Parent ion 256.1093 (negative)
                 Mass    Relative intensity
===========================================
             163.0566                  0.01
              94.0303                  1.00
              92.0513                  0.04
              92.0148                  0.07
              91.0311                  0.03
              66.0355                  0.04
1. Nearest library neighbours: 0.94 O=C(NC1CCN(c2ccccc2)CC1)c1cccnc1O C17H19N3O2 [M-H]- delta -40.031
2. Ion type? [M-H]-
3. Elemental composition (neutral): C14H15N3O2
4. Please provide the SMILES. CC1c2cccn2CCN1C(=O)c1cccnc1O
5. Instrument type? Bruker timsTOF Pro 2
6. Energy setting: 60 eV
7. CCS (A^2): 158.6
